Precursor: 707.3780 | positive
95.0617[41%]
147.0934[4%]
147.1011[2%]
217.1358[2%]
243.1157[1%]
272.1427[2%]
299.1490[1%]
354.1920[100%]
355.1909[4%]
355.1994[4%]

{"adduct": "[2M+H]+", "neutral_mass": "353.1852", "formula": "C19H23N5O2", "precursor_ion": "C38H47N10O4+", "fragments": "354.1920 C19H24N5O2+, 147.0934 C9H11N2+, 95.0617 C5H7N2+", "smiles": "Cn1cc(CNC(=O)C2CCC(=O)N(C3CC3)C2c2ccncc2)cn1", "instrument": "Bruker timsTOF Pro 2", "collision_energy": "40 eV", "ccs": "264.8"}
